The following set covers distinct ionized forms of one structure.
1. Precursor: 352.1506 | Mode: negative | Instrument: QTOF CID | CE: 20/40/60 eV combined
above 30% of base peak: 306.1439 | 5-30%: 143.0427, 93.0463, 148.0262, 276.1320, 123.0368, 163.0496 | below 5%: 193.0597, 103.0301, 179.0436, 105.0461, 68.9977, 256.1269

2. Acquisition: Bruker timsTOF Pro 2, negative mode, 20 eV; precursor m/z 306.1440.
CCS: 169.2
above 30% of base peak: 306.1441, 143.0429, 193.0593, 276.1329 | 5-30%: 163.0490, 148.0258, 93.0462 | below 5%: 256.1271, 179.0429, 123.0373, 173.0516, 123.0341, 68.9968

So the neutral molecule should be 307.1524 from 352.1506 as [M+HCOO]-, 307.1513 from 306.1440 as [M-H]-.
{"formula": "C13H20F3N3O2", "fragments": "from the [M-H]- precursor, 276.1329 C12H17F3N3O-, 193.0593 C7H8F3N2O-, 163.0490 C6H6F3N2-, 148.0258 C5H3F3N2-, 143.0429 C6H5F2N2-", "smiles": "CCC(C)(C)NC(=O)Cn1cc(CCO)c(C(F)(F)F)n1", "name": "2-[4-(2-hydroxyethyl)-3-(trifluoromethyl)-1H-pyrazol-1-yl]-N-(2-methylbutan-2-yl)acetamide"}
